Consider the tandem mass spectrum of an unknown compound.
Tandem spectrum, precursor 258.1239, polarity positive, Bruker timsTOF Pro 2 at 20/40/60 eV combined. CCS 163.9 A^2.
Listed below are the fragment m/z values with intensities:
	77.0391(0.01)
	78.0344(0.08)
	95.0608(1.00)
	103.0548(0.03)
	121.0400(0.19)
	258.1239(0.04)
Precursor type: [M+H]+
Formula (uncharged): C14H15N3O2
Elucidated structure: O=C(Nc1ccncc1)NC(CO)c1ccccc1
What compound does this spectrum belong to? 1-(2-hydroxy-1-phenylethyl)-3-(pyridin-4-yl)urea
